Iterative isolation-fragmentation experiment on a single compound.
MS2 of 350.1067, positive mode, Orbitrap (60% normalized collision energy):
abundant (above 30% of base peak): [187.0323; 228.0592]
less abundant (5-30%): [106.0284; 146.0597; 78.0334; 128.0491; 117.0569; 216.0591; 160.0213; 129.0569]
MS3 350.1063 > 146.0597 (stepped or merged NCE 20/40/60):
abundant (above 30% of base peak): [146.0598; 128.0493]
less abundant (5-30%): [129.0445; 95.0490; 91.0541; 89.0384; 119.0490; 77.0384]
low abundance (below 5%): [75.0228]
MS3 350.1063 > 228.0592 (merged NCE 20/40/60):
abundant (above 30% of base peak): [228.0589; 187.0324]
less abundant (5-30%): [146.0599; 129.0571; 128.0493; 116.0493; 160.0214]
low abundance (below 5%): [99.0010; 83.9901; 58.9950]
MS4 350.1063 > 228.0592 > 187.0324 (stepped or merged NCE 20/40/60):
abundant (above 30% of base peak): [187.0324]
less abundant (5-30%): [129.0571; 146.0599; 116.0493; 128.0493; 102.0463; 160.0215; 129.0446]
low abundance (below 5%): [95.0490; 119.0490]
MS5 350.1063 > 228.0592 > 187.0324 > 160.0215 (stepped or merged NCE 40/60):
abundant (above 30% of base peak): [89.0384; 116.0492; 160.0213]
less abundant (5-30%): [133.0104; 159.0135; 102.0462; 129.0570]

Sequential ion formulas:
C18H16N5OS+ -(C6H6N2O)-> C12H10N3S+ -(C2H3N)-> C10H7N2S+ -(CHN)-> C9H6NS+
Question: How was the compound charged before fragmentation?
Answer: [M+H]+
Question: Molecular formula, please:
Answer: C18H15N5OS
Question: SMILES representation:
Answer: Cc1nn2c(CNC(=O)c3cccnc3)c(-c3ccccc3)nc2s1
Question: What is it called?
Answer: N-({2-METHYL-6-PHENYLIMIDAZO[2,1-B][1,3,4]THIADIAZOL-5-YL}METHYL)PYRIDINE-3-CARBOXAMIDE
